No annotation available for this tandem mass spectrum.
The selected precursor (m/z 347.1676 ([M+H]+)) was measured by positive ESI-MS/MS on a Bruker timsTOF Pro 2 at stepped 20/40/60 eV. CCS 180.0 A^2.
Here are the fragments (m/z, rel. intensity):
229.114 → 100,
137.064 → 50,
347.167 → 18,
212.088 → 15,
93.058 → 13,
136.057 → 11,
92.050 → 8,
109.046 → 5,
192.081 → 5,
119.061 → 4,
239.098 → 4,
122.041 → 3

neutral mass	346.1594
formula	C21H19FN4
groups	secondary amine, benzene ring, pyridine, imidazole, aryl fluoride
smiles	Fc1ccc(C(Cn2cnc3ccccc32)NCc2ccccn2)cc1
